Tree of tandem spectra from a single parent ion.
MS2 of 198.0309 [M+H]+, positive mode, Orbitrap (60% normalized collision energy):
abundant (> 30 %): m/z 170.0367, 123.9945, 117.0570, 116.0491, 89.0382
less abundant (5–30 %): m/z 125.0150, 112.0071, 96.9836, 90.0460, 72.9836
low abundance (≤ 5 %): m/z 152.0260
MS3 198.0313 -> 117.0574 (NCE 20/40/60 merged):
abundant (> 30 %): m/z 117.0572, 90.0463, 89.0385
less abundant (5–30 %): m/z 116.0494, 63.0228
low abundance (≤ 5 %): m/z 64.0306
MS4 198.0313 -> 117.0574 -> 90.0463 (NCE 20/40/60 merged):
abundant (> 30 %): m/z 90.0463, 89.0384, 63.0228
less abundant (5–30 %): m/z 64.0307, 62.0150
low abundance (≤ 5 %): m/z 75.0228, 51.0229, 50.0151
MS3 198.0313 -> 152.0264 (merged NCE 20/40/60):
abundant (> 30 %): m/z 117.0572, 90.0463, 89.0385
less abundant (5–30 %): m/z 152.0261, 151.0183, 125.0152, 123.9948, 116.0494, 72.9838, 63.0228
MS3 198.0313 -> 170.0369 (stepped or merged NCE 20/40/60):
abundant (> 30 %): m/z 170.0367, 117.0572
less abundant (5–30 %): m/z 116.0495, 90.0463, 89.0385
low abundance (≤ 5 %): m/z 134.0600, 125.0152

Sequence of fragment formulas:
C9H9ClNO2+ -(CH2ClO2)-> C8H7N+ -(CHN)-> C7H6+
C9H9ClNO2+ -(CH2O2)-> C8H7ClN+
C9H9ClNO2+ -(CO)-> C8H9ClNO+
Which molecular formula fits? C9H8ClNO2
Structure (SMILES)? O=C(O)c1cc(C2CC2)c(Cl)cn1
